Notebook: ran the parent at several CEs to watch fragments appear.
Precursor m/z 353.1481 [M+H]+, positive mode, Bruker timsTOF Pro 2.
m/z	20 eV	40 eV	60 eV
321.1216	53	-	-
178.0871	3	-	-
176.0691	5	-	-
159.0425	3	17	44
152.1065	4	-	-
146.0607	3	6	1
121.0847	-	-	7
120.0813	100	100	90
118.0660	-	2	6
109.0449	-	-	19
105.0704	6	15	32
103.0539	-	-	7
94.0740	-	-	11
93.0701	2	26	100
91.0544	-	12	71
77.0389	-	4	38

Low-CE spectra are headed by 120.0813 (C8H10N+); high-CE spectra are headed by 93.0701 (C7H9+).
Neutral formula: C18H19F3N2O2. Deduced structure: COCc1ccccc1CNC(=O)NCc1cccc(C(F)(F)F)c1.
